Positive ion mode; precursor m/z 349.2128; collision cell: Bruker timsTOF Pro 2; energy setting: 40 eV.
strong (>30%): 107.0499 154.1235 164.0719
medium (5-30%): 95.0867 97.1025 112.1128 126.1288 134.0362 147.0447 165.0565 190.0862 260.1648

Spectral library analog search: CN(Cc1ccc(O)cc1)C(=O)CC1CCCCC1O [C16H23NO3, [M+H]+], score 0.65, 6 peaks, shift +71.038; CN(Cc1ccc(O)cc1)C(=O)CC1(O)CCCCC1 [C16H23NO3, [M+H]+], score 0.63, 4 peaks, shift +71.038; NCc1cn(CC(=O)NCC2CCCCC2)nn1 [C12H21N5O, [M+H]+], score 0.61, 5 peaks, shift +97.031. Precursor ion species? [M+H]+. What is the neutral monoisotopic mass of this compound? 348.2049. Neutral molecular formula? C19H28N2O4. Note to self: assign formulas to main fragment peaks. 164.0719 C9H10NO2+; 154.1235 C9H16NO+; 107.0499 C7H7O+. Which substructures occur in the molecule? amide; alcohol; benzene ring. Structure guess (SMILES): CC1CCC(NC(=O)COc2ccc(CC(=O)NCCO)cc2)CC1. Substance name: 2-(4-{[(2-hydroxyethyl)carbamoyl]methyl}phenoxy)-N-(4-methylcyclohexyl)acetamide.
